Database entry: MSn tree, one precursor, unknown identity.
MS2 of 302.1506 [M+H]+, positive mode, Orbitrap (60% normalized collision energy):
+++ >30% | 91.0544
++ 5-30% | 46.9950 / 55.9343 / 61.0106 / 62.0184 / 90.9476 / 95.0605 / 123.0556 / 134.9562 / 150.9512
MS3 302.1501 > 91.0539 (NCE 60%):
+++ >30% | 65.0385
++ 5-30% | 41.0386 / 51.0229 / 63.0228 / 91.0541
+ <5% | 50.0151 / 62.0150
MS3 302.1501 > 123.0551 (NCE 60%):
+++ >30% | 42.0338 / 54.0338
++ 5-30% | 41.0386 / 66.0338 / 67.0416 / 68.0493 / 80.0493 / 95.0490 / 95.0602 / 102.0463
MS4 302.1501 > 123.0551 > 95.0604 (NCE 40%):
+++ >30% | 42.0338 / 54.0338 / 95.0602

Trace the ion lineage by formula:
C16H20N3O3+ -(C9H13N3O3)-> C7H7+
C16H20N3O3+ -(C10H13NO2)-> C6H7N2O+ -(CO)-> C5H7N2+
{"formula": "C16H19N3O3", "smiles": "Cn1cc(C2CCOC2C(=O)NOCc2ccccc2)cn1", "name": "rac-(2R,3R)-N-(benzyloxy)-3-(1-methyl-1H-pyrazol-4-yl)oxolane-2-carboxamide"}
